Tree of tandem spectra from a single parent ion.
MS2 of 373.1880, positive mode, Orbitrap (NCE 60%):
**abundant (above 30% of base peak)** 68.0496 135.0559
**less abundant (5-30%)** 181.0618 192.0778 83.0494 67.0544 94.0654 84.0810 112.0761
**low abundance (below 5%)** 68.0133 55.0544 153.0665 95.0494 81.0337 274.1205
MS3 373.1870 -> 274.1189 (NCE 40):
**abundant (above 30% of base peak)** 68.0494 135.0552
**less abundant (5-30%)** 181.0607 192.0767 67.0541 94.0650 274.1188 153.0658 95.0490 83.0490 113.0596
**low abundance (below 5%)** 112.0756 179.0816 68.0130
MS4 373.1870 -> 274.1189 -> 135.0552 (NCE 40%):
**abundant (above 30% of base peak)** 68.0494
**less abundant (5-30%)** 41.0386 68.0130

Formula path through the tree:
C19H25N4O4+ -(C5H9NO)-> C14H16N3O3+ -(C7H9NO2)-> C7H7N2O+
In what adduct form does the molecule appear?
[M+H]+
Formula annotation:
C19H24N4O4
Structure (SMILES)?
O=C(c1cc(=O)[nH]c(C2CC2)n1)N1CC2COCC2(C(=O)N2CCCC2)C1
